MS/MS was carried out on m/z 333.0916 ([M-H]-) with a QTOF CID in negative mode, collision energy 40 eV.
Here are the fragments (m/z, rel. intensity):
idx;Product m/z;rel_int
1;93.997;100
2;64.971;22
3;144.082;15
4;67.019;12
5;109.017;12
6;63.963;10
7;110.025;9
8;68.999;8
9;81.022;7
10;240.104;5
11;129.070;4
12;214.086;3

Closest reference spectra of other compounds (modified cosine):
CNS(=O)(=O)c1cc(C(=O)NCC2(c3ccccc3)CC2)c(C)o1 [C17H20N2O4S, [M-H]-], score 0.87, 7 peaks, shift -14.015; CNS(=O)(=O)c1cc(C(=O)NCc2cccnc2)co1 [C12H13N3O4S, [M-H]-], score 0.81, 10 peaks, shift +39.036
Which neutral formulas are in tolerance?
C16H18N2O4S (+0.4 ppm), C15H20ClFO5 (+1.6 ppm), C15H16FN4O2P (-1.8 ppm), C13H22N2O4S2 (-9.6 ppm); 85 CHNOPSFCl formulas within 10 ppm
What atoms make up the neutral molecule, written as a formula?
C16H18N2O4S
Top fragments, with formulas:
144.082 C10H10N-; 93.997 CH4NO2S-; 64.971 HO2S-
What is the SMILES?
CNS(=O)(=O)c1cc(C(=O)NC2CCc3c(C)cccc32)co1
